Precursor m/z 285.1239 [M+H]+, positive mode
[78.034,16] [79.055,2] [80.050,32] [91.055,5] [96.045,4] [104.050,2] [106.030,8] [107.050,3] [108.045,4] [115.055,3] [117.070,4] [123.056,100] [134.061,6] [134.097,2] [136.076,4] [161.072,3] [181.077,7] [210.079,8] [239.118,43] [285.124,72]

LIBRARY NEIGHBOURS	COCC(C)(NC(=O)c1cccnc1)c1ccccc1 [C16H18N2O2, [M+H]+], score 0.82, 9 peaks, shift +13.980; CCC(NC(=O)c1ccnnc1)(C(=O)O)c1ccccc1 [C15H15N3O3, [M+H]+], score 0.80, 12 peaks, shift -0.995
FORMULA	C16H16N2O3
FRAGMENTS	239.118 C15H15N2O+, 123.056 C6H7N2O+, 80.050 C5H6N+
RDBE	10
SMILES	CCC(NC(=O)c1cccnc1)(C(=O)O)c1ccccc1
INSTRUMENT	Bruker timsTOF Pro 2
COLLISION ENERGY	stepped 20/40/60 eV
CCS	173.0
